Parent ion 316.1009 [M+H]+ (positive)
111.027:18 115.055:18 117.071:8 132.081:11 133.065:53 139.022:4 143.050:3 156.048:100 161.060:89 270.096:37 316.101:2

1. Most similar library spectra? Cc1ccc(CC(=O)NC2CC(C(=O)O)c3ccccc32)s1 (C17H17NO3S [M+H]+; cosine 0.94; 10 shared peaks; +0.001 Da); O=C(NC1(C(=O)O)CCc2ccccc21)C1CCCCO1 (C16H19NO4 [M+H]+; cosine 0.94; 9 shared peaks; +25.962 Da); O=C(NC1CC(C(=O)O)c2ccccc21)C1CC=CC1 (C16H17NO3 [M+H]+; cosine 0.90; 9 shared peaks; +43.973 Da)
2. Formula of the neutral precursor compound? C17H17NO3S
3. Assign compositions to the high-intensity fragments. 270.096 C16H16NOS+; 161.060 C10H9O2+; 156.048 C7H10NOS+; 133.065 C9H9O+; 132.081 C9H10N+; 117.071 C9H9+; 115.055 C9H7+; 111.027 C6H7S+
4. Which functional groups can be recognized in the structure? carboxylic acid; amide; benzene ring; thiophene
5. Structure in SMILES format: CC(C(=O)NC1CC(C(=O)O)c2ccccc21)c1cccs1
6. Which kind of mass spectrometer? Bruker timsTOF Pro 2
7. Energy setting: 20 eV
8. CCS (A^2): 169.6
